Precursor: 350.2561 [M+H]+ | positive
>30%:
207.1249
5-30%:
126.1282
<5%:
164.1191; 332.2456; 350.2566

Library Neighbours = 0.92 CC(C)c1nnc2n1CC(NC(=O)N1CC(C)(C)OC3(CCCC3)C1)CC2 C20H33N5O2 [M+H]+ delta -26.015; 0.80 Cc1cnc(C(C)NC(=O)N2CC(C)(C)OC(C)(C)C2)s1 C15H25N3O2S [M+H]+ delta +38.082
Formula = C18H31N5O2
Fragments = 332.2456 C18H30N5O+; 207.1249 C10H15N4O+; 164.1191 C9H14N3+; 126.1282 C8H16N+
Smiles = CC(C)c1nc2n(n1)CC(NC(=O)N1CC(C)(C)OC(C)(C)C1)CC2
Instrument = Bruker timsTOF Pro 2
Collision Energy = 40 eV
Ccs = 191.9
